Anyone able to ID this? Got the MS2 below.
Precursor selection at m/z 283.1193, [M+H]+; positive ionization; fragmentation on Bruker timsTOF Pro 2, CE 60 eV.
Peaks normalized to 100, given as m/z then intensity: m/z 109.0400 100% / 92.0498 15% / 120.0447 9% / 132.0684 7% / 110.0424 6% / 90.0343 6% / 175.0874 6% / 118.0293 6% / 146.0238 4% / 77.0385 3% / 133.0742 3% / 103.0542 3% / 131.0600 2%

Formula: C15H14N4O2
Smiles: Cc1cc(C(=O)Nc2cccc(-c3ncc(C)o3)c2)[nH]n1
